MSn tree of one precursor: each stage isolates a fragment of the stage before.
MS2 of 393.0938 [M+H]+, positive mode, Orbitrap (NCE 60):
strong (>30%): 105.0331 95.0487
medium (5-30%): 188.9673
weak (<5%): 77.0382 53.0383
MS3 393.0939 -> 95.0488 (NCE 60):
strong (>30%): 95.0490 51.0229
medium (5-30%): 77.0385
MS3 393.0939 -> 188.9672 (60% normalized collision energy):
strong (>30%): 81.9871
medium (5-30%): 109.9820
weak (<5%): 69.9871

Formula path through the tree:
C18H21N2O4S2+ -(C12H14N2O3S2)-> C6H7O+
C18H21N2O4S2+ -(C12H16N2O)-> C6H5O3S2+
{"formula": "C18H20N2O4S2", "smiles": "CS(=O)(=O)c1csc(C(=O)N2CCC(NC(=O)c3ccccc3)CC2)c1"}
